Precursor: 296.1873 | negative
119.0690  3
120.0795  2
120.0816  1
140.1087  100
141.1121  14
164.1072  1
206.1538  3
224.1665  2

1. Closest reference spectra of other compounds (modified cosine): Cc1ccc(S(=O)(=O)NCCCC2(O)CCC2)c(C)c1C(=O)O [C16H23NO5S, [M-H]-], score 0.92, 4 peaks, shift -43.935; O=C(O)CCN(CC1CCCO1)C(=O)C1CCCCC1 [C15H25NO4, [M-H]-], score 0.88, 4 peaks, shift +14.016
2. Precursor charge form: [M-H]-
3. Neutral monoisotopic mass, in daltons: 297.1940
4. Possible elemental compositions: C9H27N7O2S (-0.4 ppm), C16H27NO4 (+1.9 ppm), C13H28FNO5 (-1.9 ppm), C10H28N5O3P (+5.4 ppm), C14H24FN5O (-6.4 ppm); 11 CHNOPSFCl formulas within 10 ppm
5. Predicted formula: C16H27NO4
6. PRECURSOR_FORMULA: C16H26NO4-
7. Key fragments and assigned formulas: 140.1087 C8H14NO-
8. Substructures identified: carboxylic acid, amide
9. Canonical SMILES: CC1CCCC(C(=O)N(CCC(=O)O)CC2CCCO2)C1
10. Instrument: Bruker timsTOF Pro 2
11. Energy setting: 60 eV
12. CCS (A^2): 178.0
